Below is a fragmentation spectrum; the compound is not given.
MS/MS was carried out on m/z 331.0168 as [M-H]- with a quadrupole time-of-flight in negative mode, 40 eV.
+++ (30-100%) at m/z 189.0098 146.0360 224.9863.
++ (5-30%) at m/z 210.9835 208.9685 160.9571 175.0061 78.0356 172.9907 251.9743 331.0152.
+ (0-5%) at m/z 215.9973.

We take [M-H]-, so the intact neutral weighs 331.0168 + 1.0073 = 332.0241 Da.
formula_candidates=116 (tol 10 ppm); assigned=C15H10Cl2N4O; error=+2.7 ppm; rdbe=12
With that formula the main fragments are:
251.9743 C10H4Cl2N3O-, loss of C5H5N
215.9973 C10H3ClN3O-, loss of C5H6ClN
210.9835 C9H5Cl2N2-, loss of C6H4N2O
208.9685 C9H3Cl2N2-, loss of C6H6N2O
175.0061 C9H4ClN2-, loss of C6H5ClN2O
172.9907 C9H2ClN2-, loss of C6H7ClN2O
78.0356 C5H4N-, loss of C10H5Cl2N3O
Fragments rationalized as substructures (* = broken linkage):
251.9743 *C(=O)Nc1ccn(-c2ccc(Cl)cc2Cl)n1
210.9835 *c1ccn(-c2ccc(Cl)cc2Cl)n1
208.9685 *c1ccn(-c2ccc(Cl)cc2Cl)n1
78.0356 *c1cccnc1
Candidate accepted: O=C(Nc1ccn(-c2ccc(Cl)cc2Cl)n1)c1cccnc1, C15H10Cl2N4O.
